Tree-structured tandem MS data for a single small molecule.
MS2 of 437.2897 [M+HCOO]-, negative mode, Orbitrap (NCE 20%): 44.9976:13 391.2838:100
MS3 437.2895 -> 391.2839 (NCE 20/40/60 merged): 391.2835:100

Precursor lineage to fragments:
C25H41O6- -(CH2O2)-> C24H39O4-
Q: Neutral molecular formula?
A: C24H40O4
Q: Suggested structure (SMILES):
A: CC(CCC(=O)O)C1CCC2C3CC(O)C4CC(O)CCC4(C)C3CCC12C
Q: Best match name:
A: Hyodeoxycholic acid
